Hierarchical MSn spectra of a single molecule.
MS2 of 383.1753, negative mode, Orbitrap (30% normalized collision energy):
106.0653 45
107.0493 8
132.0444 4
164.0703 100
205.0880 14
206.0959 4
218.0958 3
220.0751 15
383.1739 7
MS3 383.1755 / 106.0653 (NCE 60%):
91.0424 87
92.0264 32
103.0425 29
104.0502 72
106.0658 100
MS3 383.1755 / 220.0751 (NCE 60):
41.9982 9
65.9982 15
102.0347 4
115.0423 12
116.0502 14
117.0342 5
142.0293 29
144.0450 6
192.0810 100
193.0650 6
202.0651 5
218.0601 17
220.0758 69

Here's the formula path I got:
C25H23N2O2-, minus C18H15NO2 gives C7H8N-
ADDUCT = [M-H]-
FORMULA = C25H24N2O2
SMILES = c1ccccc1C(CNC(=O)COc1ccc(C)cc1)c1c[nH]c2ccccc12
